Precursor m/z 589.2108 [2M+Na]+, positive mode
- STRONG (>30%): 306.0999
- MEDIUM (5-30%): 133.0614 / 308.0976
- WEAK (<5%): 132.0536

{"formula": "C11H17N5O2S", "precursor_ion": "C22H34N10NaO4S2+", "rdbe": "6", "smiles": "CC(C)n1cc(S(=O)(=O)N(C)c2ccn(C)n2)cn1", "instrument": "Bruker timsTOF Pro 2", "collision_energy": "40 eV", "ccs": "239.5"}
